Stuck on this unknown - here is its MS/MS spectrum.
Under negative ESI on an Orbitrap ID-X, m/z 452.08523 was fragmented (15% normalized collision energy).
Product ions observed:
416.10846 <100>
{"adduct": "[M+Cl]-", "neutral_losses": "ClH (hydrogen chloride) to 416.10846", "formula": "C20H20FN3O4S", "smiles": "CC(=O)Nc1onc(C)c1-c1ccc(C)c(S(=O)(=O)Nc2ccc(F)cc2C)c1", "name": "N-(4-{3-[(4-FLUORO-2-METHYLPHENYL)SULFAMOYL]-4-METHYLPHENYL}-3-METHYL-1,2-OXAZOL-5-YL)ACETAMIDE"}
